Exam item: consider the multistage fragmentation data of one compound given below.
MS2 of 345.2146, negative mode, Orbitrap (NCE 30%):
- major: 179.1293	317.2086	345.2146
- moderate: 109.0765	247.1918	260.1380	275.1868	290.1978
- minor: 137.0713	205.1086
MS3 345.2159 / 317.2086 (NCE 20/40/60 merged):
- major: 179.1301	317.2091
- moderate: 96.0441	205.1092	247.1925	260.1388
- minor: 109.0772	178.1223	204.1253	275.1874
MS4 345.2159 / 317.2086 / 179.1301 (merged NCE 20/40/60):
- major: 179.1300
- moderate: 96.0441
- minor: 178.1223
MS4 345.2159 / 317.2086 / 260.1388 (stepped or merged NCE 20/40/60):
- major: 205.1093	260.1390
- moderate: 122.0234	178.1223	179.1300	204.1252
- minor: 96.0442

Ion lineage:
C16H25N8O-, minus N2 gives C16H25N6O-, minus C7H10N2O gives C9H15N4-
adduct	[M-H]-
formula	C16H26N8O
smiles	CCC(C)C(C(=O)Nc1n[nH]c(CCC2CCCC2)n1)n1cnnn1
